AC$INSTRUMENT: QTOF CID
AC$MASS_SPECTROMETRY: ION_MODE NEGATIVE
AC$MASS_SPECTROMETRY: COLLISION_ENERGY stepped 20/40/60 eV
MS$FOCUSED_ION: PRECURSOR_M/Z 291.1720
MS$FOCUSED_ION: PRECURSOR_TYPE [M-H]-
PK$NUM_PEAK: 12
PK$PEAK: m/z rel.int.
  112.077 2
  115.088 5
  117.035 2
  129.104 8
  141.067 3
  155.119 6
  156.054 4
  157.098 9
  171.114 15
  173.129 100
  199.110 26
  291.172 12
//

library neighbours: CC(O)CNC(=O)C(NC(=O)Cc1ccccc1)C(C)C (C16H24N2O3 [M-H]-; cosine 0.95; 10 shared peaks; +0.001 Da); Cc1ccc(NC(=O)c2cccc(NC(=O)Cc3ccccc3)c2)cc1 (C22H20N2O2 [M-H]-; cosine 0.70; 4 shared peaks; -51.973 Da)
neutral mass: 292.1787
formula: C16H24N2O3
fragments: 199.110 C9H15N2O3-, 173.129 C8H17N2O2-, 171.114 C8H15N2O2-, 157.098 C7H13N2O2-, 156.054 C6H8N2O3-, 155.119 C8H15N2O-, 129.104 C6H13N2O-, 115.088 C5H11N2O-
smiles: CCCC(NC(=O)Cc1ccccc1)C(=O)NCC(C)O
name: N-[(2S)-2-hydroxypropyl]-2-(2-phenylacetamido)pentanamide
